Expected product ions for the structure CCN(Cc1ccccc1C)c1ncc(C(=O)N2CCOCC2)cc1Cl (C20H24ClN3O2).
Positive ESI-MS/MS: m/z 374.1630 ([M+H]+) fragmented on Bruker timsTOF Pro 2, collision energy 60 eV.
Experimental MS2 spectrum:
HIGH [above 30% of base peak] at m/z 105.0705 [C8H9+].
MID [5-30%] at m/z 77.0395 [C6H5+], 79.0550 [C6H7+], 103.0549 [C8H7+].
CCS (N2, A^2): 192.2
